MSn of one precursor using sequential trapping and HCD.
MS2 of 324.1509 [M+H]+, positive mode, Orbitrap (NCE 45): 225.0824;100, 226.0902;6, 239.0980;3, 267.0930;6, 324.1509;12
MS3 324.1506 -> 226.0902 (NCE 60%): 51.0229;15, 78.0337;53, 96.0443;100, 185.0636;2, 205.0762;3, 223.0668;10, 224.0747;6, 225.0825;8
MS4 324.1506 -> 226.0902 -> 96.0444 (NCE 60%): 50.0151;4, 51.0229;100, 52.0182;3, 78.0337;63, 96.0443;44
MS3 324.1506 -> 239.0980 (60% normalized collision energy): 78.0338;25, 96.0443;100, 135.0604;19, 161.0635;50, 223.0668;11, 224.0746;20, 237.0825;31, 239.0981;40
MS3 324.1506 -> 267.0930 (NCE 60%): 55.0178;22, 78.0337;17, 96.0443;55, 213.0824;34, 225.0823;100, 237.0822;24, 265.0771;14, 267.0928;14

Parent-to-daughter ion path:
C19H19FN3O+ -(C5H8NO)-> C14H11FN2+
C19H19FN3O+ -(C4H7NO)-> C15H12FN2+
C19H19FN3O+ -(C3H7N)-> C16H12FN2O+
So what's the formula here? C19H18FN3O. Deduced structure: O=C(CCc1c(-c2ccc(F)cc2)nc2ccccn12)NC1CC1.
